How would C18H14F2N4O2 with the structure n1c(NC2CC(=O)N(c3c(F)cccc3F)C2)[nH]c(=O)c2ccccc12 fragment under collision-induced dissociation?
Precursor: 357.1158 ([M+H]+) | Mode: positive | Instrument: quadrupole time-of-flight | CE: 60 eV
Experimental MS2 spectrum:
90.035 6
101.039 3
113.020 4
117.045 7
120.025 12
121.045 2
127.036 7
128.033 3
128.050 4
140.031 100
141.051 4
145.040 48
148.031 8
148.056 14
153.039 3
154.047 3
162.067 10
168.062 15
186.067 3
196.057 14
